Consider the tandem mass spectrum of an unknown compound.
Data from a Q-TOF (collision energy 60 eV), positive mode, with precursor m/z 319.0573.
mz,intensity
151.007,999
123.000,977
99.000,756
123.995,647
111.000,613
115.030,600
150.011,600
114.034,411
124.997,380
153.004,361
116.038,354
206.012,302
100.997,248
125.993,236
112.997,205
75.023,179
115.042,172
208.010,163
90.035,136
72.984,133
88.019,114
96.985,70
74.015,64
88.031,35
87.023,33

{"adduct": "[M+H]+", "precursor_ion": "C12H11ClF3N4O+", "formula": "C12H10ClF3N4O", "rdbe": "8", "smiles": "CN(CC(F)(F)F)C(=O)c1cnn(-c2cccc(Cl)c2)n1"}
